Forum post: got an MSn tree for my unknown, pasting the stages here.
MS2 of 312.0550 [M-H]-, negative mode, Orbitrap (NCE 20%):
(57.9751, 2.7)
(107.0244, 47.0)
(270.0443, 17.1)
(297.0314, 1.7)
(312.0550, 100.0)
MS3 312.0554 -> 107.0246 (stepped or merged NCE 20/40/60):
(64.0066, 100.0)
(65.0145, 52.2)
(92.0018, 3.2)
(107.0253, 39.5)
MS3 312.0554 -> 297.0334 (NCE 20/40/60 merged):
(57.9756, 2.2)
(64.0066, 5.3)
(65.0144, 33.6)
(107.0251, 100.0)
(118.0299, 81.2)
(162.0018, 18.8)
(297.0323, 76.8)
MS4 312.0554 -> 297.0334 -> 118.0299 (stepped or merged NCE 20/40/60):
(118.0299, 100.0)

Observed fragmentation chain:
C14H10N5O2S- -(CH3)-> C13H7N5O2S-
1. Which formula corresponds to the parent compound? C14H11N5O2S
2. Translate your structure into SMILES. COc1ccc(-c2nnc3sc(-c4cnoc4C)nn23)cc1
